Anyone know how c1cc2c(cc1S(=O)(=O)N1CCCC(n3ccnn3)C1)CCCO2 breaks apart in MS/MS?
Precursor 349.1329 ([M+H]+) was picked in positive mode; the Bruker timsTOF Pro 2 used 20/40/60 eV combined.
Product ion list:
strong (>30%): 281.1049 280.1162 280.1031 197.0283 [C9H9O3S+]
weak (<5%): 216.0052 191.1095
Collision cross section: 267.3
